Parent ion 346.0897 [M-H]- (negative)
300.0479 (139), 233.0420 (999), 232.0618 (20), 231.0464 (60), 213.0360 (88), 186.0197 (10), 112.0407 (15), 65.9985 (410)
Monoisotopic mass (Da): 347.0969. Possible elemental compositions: C9H17F3N5O4P (-0.1 ppm), C18H15F2NO4 (+0.2 ppm), C10H22NO10P (-3.3 ppm); 42 CHNOPSFCl formulas within 5 ppm. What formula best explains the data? C18H15F2NO4. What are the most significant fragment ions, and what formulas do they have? 300.0479 C16H8F2NO3-, 233.0420 C13H7F2O2-, 65.9985 C3NO-. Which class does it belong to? Phenylpropanoids and polyketides > Neoflavonoids. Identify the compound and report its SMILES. CCOC(=O)C1=C(N)Oc2cc(O)ccc2C1c1ccc(F)cc1F. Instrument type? Orbitrap ID-X. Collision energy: 30% (normalized).
